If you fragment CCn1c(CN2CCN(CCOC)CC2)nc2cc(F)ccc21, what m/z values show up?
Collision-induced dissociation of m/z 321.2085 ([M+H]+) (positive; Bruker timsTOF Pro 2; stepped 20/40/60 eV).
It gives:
x=82.0658 y=28; x=83.0607 y=29; x=97.0768 y=108; x=98.0844 y=450; x=114.0920 y=111; x=125.1079 y=36; x=142.1107 y=94; x=149.0515 y=27; x=157.1343 y=908; x=177.0829 y=177; x=321.2096 y=1000
CCS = 170.8
